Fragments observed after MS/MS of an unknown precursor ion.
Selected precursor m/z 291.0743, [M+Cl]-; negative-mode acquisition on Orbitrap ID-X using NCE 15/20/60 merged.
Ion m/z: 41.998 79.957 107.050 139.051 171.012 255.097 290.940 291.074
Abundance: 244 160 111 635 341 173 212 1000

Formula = C11H16N2O5
Name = edoxudine
Smiles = CCc1cn(C2CC(O)C(CO)O2)c(=O)[nH]c1=O
